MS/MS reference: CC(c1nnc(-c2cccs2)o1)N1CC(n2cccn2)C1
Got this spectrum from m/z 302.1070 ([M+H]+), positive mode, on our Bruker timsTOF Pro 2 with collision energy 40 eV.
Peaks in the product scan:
82.065 (100),
107.061 (10),
110.991 (2),
150.103 (31)
Ion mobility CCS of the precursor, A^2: 167.7
